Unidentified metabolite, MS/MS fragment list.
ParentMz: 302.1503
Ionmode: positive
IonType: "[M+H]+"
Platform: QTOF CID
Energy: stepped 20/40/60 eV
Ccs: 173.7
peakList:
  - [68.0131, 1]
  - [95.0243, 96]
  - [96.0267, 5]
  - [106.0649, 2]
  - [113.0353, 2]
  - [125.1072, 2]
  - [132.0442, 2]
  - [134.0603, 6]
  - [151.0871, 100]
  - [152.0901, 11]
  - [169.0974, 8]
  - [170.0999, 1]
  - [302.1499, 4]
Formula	C16H19N3O3
Smiles	C(C(C)C)n1cc(C(=O)Nc2ccccc2CC(=O)O)cn1
